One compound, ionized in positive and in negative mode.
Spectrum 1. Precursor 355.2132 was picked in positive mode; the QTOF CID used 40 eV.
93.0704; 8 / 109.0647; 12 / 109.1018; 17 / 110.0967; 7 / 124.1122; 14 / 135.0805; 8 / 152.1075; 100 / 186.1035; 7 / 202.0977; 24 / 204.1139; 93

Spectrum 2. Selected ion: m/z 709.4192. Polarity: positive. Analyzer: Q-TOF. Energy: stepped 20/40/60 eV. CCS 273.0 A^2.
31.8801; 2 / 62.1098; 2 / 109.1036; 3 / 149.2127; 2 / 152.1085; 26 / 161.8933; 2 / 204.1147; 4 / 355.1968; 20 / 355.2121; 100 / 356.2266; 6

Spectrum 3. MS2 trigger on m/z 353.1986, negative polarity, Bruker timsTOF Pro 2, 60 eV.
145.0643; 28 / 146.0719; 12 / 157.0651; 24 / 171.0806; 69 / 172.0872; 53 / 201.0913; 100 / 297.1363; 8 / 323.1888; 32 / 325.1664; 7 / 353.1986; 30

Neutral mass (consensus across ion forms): 354.2059 from 355.2132 as [M+H]+; 354.2060 from 709.4192 as [2M+H]+; 354.2059 from 353.1986 as [M-H]-
From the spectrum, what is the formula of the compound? C20H26N4O2
Interpreted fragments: from the [M-H]- precursor, 325.1664 C18H21N4O2-, 323.1888 C19H23N4O-, 297.1363 C16H17N4O2-, 172.0872 C10H10N3-, 146.0719 C8H8N3-
Title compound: 2-{8-azabicyclo[3.2.1]octan-3-yl}-N-[2-(oxolan-2-yl)-1H-1,3-benzodiazol-5-yl]acetamide
Canonical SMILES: O=C(CC1CC2CCC(C1)N2)Nc1ccc2[nH]c(C3CCCO3)nc2c1
